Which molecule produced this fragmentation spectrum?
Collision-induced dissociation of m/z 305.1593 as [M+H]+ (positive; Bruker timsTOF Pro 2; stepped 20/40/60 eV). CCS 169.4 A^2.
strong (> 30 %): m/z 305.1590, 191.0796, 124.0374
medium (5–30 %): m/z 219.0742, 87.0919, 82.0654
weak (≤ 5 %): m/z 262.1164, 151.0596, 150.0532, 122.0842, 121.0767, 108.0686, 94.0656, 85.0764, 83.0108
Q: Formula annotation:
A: C13H19F3N4O
Q: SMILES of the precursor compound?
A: Cc1nn(CC(F)(F)F)c(C)c1CC(=O)N1CCNCC1
Q: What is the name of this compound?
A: 2-[3,5-dimethyl-1-(2,2,2-trifluoroethyl)-1H-pyrazol-4-yl]-1-(piperazin-1-yl)ethan-1-one
